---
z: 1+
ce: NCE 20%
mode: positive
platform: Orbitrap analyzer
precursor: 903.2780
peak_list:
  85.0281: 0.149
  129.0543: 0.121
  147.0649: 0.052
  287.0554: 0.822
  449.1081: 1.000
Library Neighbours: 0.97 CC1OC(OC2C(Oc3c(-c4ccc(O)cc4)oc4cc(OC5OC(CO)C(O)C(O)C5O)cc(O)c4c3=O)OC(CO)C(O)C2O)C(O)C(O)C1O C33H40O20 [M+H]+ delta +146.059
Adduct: [M+H]+
Formula: C39H50O24
Class: Phenylpropanoids and polyketides > Flavonoids > Flavonoid glycosides
Groups: phenol, alcohol, glycoside, benzene ring
Smiles: CC1OC(OCC2OC(Oc3c(-c4ccc(O)cc4)oc4cc(OC5OC(CO)C(O)C(O)C5OC5OC(C)C(O)C(O)C5O)cc(O)c4c3=O)C(O)C(O)C2O)C(O)C(O)C1O
